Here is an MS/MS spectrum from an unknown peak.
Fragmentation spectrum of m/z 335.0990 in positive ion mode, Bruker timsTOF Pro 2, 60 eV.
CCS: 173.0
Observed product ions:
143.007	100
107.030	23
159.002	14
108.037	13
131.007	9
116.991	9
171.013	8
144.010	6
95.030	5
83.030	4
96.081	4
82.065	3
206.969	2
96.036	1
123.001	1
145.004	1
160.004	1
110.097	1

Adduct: [M+H]+
Formula: C14H20ClFN2O2S
Smiles: Cc1cc(S(=O)(=O)N2CCCC(C(C)N)C2)c(Cl)cc1F
